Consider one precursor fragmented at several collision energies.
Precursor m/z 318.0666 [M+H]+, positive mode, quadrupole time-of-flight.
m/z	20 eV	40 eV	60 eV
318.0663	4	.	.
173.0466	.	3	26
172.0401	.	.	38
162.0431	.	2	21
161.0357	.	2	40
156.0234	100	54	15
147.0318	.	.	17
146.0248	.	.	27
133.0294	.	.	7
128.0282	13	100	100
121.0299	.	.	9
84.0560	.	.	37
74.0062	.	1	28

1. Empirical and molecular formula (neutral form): C13H11N5O3S
2. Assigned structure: O1COc2ccc(-c3noc(CSc4nncn4C)n3)cc21
3. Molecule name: 3-(1,3-dioxaindan-5-yl)-5-{[(4-methyl-4H-1,2,4-triazol-3-yl)sulfanyl]methyl}-1,2,4-oxadiazole
